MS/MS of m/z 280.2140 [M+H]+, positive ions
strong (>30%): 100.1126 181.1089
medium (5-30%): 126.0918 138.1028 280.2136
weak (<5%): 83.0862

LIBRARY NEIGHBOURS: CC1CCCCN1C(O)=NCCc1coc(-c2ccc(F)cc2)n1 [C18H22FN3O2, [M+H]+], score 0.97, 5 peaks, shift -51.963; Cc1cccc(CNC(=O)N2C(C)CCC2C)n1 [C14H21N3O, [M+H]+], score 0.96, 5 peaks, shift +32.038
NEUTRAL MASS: 279.2059
FORMULA: C14H25N5O
PRECURSOR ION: C14H26N5O+
FRAGMENTS: 181.1089 C8H13N4O+, 138.1028 C7H12N3+, 126.0918 C7H12NO+, 100.1126 C6H14N+
SMILES: CC1CCCN(C(=O)NCc2n[nH]c(C(C)(C)C)n2)C1
INSTRUMENT: Bruker timsTOF Pro 2
COLLISION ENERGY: 20 eV
CCS: 172.3
